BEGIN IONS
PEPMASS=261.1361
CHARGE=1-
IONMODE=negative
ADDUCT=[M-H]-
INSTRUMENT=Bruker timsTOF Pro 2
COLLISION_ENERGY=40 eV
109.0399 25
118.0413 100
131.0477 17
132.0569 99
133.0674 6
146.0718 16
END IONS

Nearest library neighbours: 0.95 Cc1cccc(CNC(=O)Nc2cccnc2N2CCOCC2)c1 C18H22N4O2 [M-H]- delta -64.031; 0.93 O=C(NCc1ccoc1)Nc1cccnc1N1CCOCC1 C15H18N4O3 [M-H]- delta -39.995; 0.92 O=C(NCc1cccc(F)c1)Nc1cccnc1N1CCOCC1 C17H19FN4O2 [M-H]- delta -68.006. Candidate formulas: C13H18N4O2 (+1.5 ppm), C10H19FN4O3 (-2.8 ppm), C13H26OS2 (+3.3 ppm), C11H23N2O3P (-4.8 ppm); 8 CHNOPSFCl formulas within 10 ppm. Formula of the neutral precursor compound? C13H18N4O2. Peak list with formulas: 146.0718 C8H8N3-; 132.0569 C7H6N3-; 118.0413 C6H4N3-. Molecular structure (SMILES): O=C(Nc1cccnc1N1CCOCC1)NC1CC1.
